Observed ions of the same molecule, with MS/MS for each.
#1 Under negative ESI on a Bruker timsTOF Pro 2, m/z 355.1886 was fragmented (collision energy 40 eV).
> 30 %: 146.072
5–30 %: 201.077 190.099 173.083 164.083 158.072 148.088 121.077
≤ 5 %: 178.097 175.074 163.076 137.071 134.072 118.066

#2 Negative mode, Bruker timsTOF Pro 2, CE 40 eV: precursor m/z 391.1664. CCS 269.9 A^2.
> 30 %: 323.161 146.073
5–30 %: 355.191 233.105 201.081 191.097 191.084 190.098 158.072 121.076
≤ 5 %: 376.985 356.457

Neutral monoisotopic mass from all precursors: 356.1959 from 355.1886 as [M-H]-; 356.1970 from 391.1664 as [M+Cl]-.
1. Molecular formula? C18H24N6O2
2. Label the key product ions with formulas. from the [M-H]- precursor, 201.077 C10H9N4O-, 173.083 C9H9N4-, 158.072 C9H8N3-, 146.072 C8H8N3-, 121.077 C7H9N2-
3. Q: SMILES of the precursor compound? CCc1nnc(C)cc1C(=O)N1CC(OC)CC1c1nc(C2CC2)n[nH]1
